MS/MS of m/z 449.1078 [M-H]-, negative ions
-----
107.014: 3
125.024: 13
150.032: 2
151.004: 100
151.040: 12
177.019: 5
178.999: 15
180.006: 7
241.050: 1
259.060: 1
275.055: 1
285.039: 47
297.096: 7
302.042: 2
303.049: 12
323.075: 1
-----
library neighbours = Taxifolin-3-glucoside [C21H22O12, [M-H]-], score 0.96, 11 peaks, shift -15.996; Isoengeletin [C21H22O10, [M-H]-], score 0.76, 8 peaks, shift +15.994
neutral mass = 450.1162
candidate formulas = C11H24Cl2N8O7 (+1.3 ppm), C14H27FN2O9S2 (+1.9 ppm), C21H22O11 (-2.5 ppm); 162 CHNOPSFCl formulas within 5 ppm
formula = C21H22O11
np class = Shikimates and Phenylpropanoids / Flavonoids / Dihydroflavonols
smiles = CC1OC(OC2C(=O)c3c(O)cc(O)cc3OC2c2ccc(O)c(O)c2)C(O)C(O)C1O
name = Astilbin
reported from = Smilax glabra, Vitis vinifera, Hypericum perforatum, Engelhardia roxburghiana and 18 more
instrument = Orbitrap ID-X
collision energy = 30% (normalized)
